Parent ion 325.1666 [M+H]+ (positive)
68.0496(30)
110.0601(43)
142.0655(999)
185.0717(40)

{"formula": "C18H20N4O2", "fragments": "185.0717 C11H9N2O+; 142.0655 C10H8N+; 110.0601 C6H8NO+; 68.0496 C4H6N+", "rdbe": "11", "groups": "urea; benzene ring; pyridine", "smiles": "Cc1noc(C)c1CN(C)C(=O)NCc1cccc2cccnc12", "instrument": "Bruker timsTOF Pro 2", "collision_energy": "40 eV", "ccs": "170.8"}
